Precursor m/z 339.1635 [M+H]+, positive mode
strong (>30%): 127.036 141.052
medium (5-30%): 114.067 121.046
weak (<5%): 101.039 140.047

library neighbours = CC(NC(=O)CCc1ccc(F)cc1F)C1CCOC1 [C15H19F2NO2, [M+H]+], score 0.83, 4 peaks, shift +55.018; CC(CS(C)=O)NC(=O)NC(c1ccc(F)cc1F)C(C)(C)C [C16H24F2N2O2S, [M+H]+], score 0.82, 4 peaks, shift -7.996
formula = C16H20F2N4O2
fragments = 140.047 C5H6N3O2+, 127.036 C7H5F2+, 114.067 C4H8N3O+
groups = urea, benzene ring, aryl fluoride
name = 1-[1-(2,4-difluorophenyl)-2,2-dimethylpropyl]-3-[(5-methyl-1,2,4-oxadiazol-3-yl)methyl]urea
smiles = Cc1nc(CNC(=O)NC(c2ccc(F)cc2F)C(C)(C)C)no1
instrument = Bruker timsTOF Pro 2
collision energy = 40 eV
ccs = 177.7
